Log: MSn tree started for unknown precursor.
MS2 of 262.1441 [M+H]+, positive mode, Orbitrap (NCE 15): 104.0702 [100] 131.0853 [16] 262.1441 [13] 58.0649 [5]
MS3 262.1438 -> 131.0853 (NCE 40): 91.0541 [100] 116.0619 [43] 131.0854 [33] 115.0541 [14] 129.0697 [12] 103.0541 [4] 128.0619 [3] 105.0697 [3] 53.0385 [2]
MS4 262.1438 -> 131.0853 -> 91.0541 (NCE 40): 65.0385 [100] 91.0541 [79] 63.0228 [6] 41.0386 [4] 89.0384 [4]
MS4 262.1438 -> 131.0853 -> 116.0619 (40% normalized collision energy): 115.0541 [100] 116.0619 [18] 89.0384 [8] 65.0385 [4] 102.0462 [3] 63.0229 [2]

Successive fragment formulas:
C15H20NO3+ -(C5H9NO3)-> C10H11+ -(C3H4)-> C7H7+
C15H20NO3+ -(C5H9NO3)-> C10H11+ -(CH3)-> C9H8+
Formula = C15H19NO3
Smiles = CCN(CC(=O)O)C(=O)Cc1ccc2c(c1)CCC2
